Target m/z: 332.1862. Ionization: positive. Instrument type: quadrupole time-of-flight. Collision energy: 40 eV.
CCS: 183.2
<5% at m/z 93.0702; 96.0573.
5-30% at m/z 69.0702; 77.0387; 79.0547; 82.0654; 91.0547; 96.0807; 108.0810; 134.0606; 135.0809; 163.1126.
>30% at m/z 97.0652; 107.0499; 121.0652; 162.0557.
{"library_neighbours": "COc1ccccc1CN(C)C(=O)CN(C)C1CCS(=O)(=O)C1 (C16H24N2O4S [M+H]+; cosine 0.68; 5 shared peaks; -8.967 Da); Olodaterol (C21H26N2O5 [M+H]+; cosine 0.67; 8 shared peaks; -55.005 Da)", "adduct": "[M+H-NH3]+", "candidate_formulas": "C12H28N8O2S (-0.3 ppm), C19H28N2O4 (+1.6 ppm), C19H31ClF2O (+6.7 ppm); 31 CHNOPSFCl formulas within 10 ppm", "formula": "C19H28N2O4", "fragments": "162.0557 C9H8NO2+; 121.0652 C8H9O+; 107.0499 C7H7O+; 97.0652 C6H9O+; 91.0547 C7H7+", "diagnostic_ions": "91.0547 = benzyl/tropylium, 77.0387 = phenyl", "smiles": "CCC(C)c1ccccc1OCC(=O)NCC1(C(N)=O)CCOCC1"}
